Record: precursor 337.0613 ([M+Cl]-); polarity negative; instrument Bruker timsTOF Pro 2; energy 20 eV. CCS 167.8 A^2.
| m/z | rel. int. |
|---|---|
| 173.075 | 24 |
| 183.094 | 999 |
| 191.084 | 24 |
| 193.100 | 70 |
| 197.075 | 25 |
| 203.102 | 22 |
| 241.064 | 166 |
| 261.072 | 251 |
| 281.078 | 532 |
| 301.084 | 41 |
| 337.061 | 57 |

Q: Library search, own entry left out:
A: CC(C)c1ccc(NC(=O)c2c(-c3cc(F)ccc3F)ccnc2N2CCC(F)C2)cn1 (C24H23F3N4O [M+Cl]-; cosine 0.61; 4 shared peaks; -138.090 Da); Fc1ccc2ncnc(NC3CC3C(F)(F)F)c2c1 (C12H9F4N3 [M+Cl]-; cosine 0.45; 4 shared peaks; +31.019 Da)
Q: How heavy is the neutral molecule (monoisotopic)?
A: 302.0912
Q: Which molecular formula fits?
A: C10H17F3N2O3S
Q: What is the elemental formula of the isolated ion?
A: C10H17ClF3N2O3S-
Q: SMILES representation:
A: CS(=O)(=O)NCC1CCCN(C(=O)CC(F)(F)F)C1
